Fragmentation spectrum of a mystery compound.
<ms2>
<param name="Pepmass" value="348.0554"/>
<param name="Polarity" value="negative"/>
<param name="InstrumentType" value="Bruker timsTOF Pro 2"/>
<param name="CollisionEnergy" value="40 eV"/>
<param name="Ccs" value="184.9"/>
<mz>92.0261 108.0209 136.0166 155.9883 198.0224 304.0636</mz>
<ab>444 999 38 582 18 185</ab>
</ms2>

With [M-H]- as the ion type, we get M = 348.0554 + 1.0073 = 349.0627.
Taking C16H15NO6S from the 104 candidates at 10 ppm (+1.9 ppm error, RDBE 10).
Assign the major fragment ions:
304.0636 C15H14NO4S-, loss of carbon dioxide (CO2)
155.9883 C6H4O3S-, loss of C10H10NO3
136.0166 C7H4O3-, loss of C9H10NO3S
108.0209 C6H4O2-, loss of C10H10NO4S
92.0261 C6H4O-, loss of C10H10NO5S
Possible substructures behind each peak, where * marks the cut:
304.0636 *c1cc(S(=O)(=O)N2CCOc3ccccc3C2)ccc1O
155.9883 *c1cc(S(*)(=O)=O)ccc1O
136.0166 *c1ccc(O)c(C(=O)O)c1
Everything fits S(=O)(=O)(c1ccc(O)c(C(=O)O)c1)N1CCOc2ccccc2C1, a C16H15NO6S molecule.
